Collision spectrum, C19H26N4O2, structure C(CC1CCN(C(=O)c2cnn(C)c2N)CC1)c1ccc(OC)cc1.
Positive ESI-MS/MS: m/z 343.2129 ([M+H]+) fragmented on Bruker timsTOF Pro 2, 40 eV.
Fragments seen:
high [> 30 %]: 121.0655; 124.0512; 220.1702
mid [5–30 %]: 82.0298; 109.0405; 126.0670; 147.0811; 161.0966; 218.1547; 343.2138
low [≤ 5 %]: 135.0811; 175.1125; 287.1760
CCS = 175.9
